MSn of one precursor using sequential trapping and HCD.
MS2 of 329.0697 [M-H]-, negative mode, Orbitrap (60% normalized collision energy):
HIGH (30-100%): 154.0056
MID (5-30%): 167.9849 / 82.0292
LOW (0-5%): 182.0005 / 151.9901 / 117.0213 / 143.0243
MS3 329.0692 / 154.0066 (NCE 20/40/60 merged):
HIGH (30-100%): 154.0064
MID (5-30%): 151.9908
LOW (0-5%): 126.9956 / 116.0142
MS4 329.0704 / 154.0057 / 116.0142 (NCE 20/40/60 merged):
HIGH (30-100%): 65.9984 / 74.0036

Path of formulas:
C17H14ClN2O3-, minus C10H9NO2 gives C7H5ClNO-, minus ClH3 gives C7H2NO-
Which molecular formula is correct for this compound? C17H15ClN2O3. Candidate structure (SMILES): CC(NC(=O)Cn1c(=O)oc2ccc(Cl)cc21)c1ccccc1.
